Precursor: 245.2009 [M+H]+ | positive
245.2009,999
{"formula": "C16H24N2", "precursor_ion": "C16H25N2+", "instrument": "Orbitrap ID-X", "collision_energy": "NCE 20%"}
